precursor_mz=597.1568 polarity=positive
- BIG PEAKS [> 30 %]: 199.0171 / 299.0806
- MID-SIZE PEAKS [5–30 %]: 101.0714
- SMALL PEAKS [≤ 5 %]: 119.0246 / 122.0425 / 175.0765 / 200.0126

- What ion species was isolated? [2M+H]+
- Mass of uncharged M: 298.0736
- Molecular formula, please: C11H14N4O4S
- Fragmentation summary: 299.0806 C11H15N4O4S+; 199.0171 C7H7N2O3S+; 101.0714 C4H9N2O+
- Translate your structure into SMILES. CS(=O)(=O)c1ccc(NC(=O)N2CCNC(=O)C2)cn1
- Can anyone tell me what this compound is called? N-(6-methanesulfonylpyridin-3-yl)-3-oxopiperazine-1-carboxamide
- MS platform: Bruker timsTOF Pro 2
- Which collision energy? stepped 20/40/60 eV
- Collision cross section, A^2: 226.5
